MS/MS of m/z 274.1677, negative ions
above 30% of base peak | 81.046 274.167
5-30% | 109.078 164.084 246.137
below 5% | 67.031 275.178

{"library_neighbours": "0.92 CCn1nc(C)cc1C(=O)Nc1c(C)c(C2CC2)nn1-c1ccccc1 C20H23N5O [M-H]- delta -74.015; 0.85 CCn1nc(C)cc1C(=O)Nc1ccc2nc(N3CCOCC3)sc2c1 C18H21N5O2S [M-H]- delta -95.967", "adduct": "[M-H]-", "candidate_formulas": "C14H21N5O (+1.3 ppm), C9H21F4N5 (+6.1 ppm), C13H25NO5 (+6.2 ppm); 7 CHNOPSFCl formulas within 10 ppm", "formula": "C14H21N5O", "precursor_ion": "C14H20N5O-", "fragments": "246.137 C12H16N5O-, 164.084 C8H10N3O-, 109.078 C6H9N2-, 81.046 C4H5N2-, 67.031 C3H3N2-", "smiles": "c1ccn(CC(C)CNC(=O)c2cc(C)nn2CC)n1", "name": "1-ethyl-3-methyl-N-[2-methyl-3-(1H-pyrazol-1-yl)propyl]-1H-pyrazole-5-carboxamide", "instrument": "Bruker timsTOF Pro 2", "collision_energy": "20/40/60 eV combined", "ccs": "170.0"}
